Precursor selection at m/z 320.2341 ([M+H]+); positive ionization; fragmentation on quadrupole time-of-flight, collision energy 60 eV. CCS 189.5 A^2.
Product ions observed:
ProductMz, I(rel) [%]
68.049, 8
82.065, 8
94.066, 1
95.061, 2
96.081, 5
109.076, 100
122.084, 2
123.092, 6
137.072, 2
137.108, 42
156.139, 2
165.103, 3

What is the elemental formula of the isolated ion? C18H30N3O2+. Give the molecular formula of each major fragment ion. 165.103 C9H13N2O+; 137.108 C8H13N2+; 123.092 C7H11N2+; 109.076 C6H9N2+; 96.081 C6H10N+; 82.065 C5H8N+; 68.049 C4H6N+. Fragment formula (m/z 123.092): C7H11N2+. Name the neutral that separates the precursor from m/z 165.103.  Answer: C9H17NO. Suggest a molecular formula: C18H29N3O2. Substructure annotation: amide; pyrrolidine; pyrazole. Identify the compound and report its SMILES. CCn1nc(C)c(CC(=O)N2CCC(C3CCOCC3)C2)c1C. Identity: 2-(1-ethyl-3,5-dimethyl-1H-pyrazol-4-yl)-1-[3-(oxan-4-yl)pyrrolidin-1-yl]ethan-1-one.
